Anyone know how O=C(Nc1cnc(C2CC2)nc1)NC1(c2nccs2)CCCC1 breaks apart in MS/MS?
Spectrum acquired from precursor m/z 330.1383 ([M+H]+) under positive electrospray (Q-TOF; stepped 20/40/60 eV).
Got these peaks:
[79.0294,3] [C4H3N2+]
[86.0061,7] [C3H4NS+]
[106.0411,4] [C5H4N3+]
[107.0611,4] [C6H7N2+]
[134.0360,19] [C6H4N3O+]
[152.0537,55] [C8H10NS+]
[162.0672,100] [C8H8N3O+]
[169.0806,7] [C8H13N2S+]
